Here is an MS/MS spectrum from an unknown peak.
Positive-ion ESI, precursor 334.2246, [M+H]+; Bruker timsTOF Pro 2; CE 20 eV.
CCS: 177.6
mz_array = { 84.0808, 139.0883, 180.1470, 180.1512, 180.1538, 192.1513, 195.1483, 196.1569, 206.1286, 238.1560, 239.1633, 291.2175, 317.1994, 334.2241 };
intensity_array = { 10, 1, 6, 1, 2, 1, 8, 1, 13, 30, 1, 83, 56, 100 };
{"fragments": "317.1994 C17H25N4O2+, 291.2175 C16H27N4O+, 238.1560 C12H20N3O2+", "neutral_losses": "H3N (ammonia) to 317.1994, CHNO (isocyanic acid) to 291.2175", "diagnostic_ions": "84.0808 = tetrahydropyridinium (piperidine type)", "formula": "C17H27N5O2", "rdbe": "7", "smiles": "Cc1cc(C)n(CC2CCCN2C(=O)C2CCCN(C(N)=O)C2)n1"}
